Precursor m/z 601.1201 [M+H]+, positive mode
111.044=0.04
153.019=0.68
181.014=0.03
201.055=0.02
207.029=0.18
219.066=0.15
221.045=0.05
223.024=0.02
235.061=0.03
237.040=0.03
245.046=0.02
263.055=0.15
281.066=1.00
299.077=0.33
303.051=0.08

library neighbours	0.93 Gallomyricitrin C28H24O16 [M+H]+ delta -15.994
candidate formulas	C44H15F3 (+0.4 ppm), C26H23ClF5N4O3P (+2.0 ppm), C28H24O15 (+2.2 ppm), C28H25ClN2O11 (-3.1 ppm), C20H27Cl2FN6O10 (-3.6 ppm); 510 CHNOPSFCl formulas within 5 ppm
formula	C28H24O15
fragments	299.077 C13H15O8+, 281.066 C13H13O7+, 219.066 C12H11O4+, 207.029 C10H7O5+, 153.019 C7H5O4+
np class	Shikimates and Phenylpropanoids / Flavonoids
smiles	CC1OC(Oc2c(-c3ccc(O)c(O)c3)oc3cc(O)cc(O)c3c2=O)C(OC(=O)c2cc(O)c(O)c(O)c2)C(O)C1O
name	2''-O-Galloylquercitrin
main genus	Persicaria
instrument	Orbitrap ID-X
collision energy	20% (normalized)
